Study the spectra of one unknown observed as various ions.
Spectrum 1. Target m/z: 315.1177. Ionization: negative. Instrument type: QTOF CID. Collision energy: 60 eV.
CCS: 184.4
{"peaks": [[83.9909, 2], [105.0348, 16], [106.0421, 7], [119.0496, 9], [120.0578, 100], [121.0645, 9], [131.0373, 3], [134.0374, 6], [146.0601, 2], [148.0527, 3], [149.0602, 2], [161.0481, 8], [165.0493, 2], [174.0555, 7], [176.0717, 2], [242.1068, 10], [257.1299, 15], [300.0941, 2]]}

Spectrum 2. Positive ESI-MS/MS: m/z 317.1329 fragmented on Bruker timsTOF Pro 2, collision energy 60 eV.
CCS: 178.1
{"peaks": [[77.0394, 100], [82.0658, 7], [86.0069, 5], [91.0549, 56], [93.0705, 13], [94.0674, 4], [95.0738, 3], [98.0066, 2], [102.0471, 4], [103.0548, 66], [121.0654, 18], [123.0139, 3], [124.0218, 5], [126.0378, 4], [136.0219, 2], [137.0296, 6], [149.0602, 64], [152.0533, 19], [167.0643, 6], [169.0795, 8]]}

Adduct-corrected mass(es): 316.1250 from 315.1177 as [M-H]-; 316.1256 from 317.1329 as [M+H]+.
{"formula": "C17H20N2O2S", "fragments": "from the [M+H]+ precursor, 152.0533 C8H10NS+; 149.0602 C9H9O2+; 103.0548 C8H7+; 91.0549 C7H7+; 77.0394 C6H5+", "smiles": "CCc1cc(C(=O)N2CCC(c3nccs3)CC2)ccc1O", "name": "2-ethyl-4-[4-(1,3-thiazol-2-yl)piperidine-1-carbonyl]phenol"}
